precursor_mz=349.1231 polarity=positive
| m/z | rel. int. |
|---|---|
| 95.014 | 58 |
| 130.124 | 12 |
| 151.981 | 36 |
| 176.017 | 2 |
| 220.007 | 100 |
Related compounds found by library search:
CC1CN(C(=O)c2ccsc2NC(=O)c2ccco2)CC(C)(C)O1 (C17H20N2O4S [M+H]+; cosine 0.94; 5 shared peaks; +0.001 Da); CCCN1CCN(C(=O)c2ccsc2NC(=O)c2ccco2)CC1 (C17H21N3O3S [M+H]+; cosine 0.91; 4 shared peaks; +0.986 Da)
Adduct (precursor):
[M+H]+
Neutral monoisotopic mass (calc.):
348.1144
Candidate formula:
C17H20N2O4S
Fragment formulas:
220.007 C10H6NO3S+; 151.981 C6H2NO2S+; 130.124 C7H16NO+; 95.014 C5H3O2+
RDB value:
9
Please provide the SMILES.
CCN(CC1CCOC1)C(=O)c1ccsc1NC(=O)c1ccco1
Proper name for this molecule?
N-(3-{ethyl[(oxolan-3-yl)methyl]carbamoyl}thiophen-2-yl)furan-2-carboxamide
MS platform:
Bruker timsTOF Pro 2
Collision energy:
40 eV
